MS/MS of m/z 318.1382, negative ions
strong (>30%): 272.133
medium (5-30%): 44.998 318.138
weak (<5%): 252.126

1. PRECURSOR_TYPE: [M+HCOO]-
2. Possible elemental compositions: C11H17F2N5O (-0.4 ppm), C13H23NO3S (+0.5 ppm), C13H21ClFN3 (-3.0 ppm); 6 CHNOPSFCl formulas within 5 ppm
3. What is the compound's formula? C11H17F2N5O
4. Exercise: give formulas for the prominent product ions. 272.133 C11H16F2N5O-
5. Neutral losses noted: CH2O2 (formic acid from the adduct) to 272.133
6. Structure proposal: Cn1nncc1CNC(=O)NC1CCC(F)(F)CC1
7. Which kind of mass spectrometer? Orbitrap ID-X
8. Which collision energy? 15% (normalized)
